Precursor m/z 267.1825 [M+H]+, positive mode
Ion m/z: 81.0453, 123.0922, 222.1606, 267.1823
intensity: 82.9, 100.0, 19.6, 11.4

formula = C13H22N4O2
neutral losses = CH3NO (formamide (or NH3 + CO)) to 222.1606
smiles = CC1OCCN(Cc2ccn(C(C)C)n2)C1C(N)=O
name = (2R,3S)-2-methyl-4-{[1-(propan-2-yl)-1H-pyrazol-3-yl]methyl}morpholine-3-carboxamide
instrument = Bruker timsTOF Pro 2
collision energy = 20/40/60 eV combined
ccs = 161.3
